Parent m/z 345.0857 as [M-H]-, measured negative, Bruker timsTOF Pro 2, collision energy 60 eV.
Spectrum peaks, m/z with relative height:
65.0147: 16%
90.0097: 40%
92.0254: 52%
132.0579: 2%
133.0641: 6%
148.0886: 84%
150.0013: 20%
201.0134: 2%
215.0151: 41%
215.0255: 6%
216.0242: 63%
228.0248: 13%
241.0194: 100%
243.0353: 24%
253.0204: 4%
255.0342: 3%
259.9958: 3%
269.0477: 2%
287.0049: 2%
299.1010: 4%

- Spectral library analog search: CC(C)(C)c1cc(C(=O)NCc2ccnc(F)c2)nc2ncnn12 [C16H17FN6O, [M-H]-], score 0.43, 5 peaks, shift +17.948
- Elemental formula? C16H18N4OS2
- What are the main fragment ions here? 243.0353 C11H7N4OS-, 241.0194 C11H5N4OS-, 228.0248 C11H6N3OS-, 215.0151 C10H5N3OS-, 65.0147 C3HN2-
- Compute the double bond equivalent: 10
- Structure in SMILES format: CC(C)(C)n1cc(-c2nc3sc4c(c3c(=O)[nH]2)CCSC4)cn1
